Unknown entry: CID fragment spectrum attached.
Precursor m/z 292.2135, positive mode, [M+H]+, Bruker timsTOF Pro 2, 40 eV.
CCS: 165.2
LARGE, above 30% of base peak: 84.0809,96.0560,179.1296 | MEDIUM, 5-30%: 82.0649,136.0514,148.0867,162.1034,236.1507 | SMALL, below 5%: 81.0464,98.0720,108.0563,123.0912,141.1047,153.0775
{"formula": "C15H25N5O", "groups": "amide; secondary amine; aniline nitrogen; piperidine", "smiles": "CC(C)(C)NCC(=O)N1CCC(Nc2cccnn2)CC1"}
